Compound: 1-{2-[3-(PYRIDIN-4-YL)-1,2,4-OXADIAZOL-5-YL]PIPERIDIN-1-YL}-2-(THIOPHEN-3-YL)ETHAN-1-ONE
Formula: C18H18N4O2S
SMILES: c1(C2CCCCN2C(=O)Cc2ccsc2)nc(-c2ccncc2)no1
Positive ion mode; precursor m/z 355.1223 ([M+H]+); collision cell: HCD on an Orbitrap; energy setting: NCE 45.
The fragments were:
(82.0646;148)
(84.0803;1000)
(97.0101;141)
(105.0442;497)
(127.0860;170)
(128.0700;97)
(148.0500;172)
(355.1222;104)
